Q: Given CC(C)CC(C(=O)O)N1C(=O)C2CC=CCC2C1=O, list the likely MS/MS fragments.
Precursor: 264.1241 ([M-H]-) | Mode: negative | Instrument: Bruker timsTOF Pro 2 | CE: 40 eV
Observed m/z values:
<pre>
82.0657 73 C5H8N-
96.0094 245 C4H2NO2-
109.0169 260 C5H3NO2-
112.0773 136 C6H10NO-
140.0713 153 C7H10NO2-
150.0564 1000 C8H8NO2-
163.0641 291 C9H9NO2-
218.1186 69 C13H16NO2-
</pre>
